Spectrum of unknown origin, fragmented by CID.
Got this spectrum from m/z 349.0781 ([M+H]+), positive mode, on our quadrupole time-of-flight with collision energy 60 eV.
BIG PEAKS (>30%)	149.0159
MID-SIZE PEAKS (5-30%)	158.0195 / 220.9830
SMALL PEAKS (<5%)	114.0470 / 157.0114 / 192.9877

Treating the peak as [M+H]+ leaves a neutral of 349.0781 - 1.0073 = 348.0708 Da.
formula_candidates=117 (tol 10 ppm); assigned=C17H17ClN2O2S; error=+2.6 ppm; rdbe=10
So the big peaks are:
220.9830 C11H6ClOS+, loss of C6H12N2O
192.9877 C10H6ClS+, loss of C7H12N2O2
158.0195 C10H6S+, loss of C7H12ClN2O2
Annotation: CCN(C(=O)c1csc(-c2ccc(Cl)cc2)c1)C1CCNC1=O, C17H17ClN2O2S
